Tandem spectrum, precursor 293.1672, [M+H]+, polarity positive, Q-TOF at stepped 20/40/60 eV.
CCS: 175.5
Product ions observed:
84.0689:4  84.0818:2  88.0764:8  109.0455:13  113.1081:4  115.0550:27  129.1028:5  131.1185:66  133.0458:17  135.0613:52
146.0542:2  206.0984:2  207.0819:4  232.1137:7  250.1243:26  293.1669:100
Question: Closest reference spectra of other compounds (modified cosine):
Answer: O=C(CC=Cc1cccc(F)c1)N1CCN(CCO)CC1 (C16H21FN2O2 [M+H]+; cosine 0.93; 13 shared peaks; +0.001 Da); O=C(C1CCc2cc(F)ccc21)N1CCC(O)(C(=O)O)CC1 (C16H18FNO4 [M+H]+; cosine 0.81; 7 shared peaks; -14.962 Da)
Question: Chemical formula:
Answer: C16H21FN2O2
Question: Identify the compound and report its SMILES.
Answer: O=C(CC=Cc1ccc(F)cc1)N1CCN(CCO)CC1
Question: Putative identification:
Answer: 4-(4-fluorophenyl)-1-[4-(2-hydroxyethyl)piperazin-1-yl]but-3-en-1-one
